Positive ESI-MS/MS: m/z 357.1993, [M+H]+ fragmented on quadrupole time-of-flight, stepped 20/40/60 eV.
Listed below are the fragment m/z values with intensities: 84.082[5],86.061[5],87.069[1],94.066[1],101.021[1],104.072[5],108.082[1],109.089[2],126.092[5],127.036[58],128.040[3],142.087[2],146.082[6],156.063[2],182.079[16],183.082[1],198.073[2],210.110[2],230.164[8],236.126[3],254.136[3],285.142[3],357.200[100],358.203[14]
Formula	C18H26F2N2O3
Smiles	CN(C)C(=O)COCC1CN(Cc2c(F)cccc2F)CC(C)(C)O1
